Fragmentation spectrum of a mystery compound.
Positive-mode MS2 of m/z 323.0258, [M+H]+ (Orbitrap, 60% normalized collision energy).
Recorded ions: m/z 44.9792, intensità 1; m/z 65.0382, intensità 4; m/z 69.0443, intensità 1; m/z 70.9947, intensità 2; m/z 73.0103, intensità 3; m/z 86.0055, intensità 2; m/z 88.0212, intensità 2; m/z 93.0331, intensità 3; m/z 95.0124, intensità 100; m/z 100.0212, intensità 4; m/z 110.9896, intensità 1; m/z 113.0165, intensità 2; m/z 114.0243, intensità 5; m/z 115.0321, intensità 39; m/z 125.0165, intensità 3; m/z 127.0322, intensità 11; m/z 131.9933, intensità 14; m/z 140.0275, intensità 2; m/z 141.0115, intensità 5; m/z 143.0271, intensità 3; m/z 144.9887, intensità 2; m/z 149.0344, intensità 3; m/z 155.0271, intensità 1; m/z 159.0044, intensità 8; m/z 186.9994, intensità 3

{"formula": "C12H10N4O3S2", "smiles": "Cc1csc(NC(=O)CSc2nnc(-c3ccco3)o2)n1"}
